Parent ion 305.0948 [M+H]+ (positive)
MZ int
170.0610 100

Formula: C15H16N2O3S
Fragments: 170.0610 C11H8NO+
Smiles: O=C(NC1CCS(=O)(=O)C1)c1c[nH]cc1-c1ccccc1
Instrument: Bruker timsTOF Pro 2
Collision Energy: 20 eV
Ccs: 241.6
